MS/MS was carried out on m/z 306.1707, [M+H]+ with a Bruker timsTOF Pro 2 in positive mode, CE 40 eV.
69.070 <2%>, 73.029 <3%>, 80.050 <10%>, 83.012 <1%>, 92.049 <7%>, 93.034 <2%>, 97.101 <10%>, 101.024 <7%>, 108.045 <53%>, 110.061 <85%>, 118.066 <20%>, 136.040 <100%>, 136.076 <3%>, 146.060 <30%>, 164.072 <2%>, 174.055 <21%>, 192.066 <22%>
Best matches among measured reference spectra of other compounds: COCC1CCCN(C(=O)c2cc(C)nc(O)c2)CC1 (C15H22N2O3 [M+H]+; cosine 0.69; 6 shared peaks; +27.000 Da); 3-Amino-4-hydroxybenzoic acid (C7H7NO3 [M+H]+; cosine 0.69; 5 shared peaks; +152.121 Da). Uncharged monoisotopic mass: 305.1627. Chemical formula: C17H23NO4. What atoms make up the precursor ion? C17H24NO4+. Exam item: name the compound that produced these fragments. 2-{[2-(cyclohexylmethoxy)phenyl]carbamoyl}-2-methylacetic acid. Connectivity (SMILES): CC(C(=O)O)C(=O)Nc1ccccc1OCC1CCCCC1.
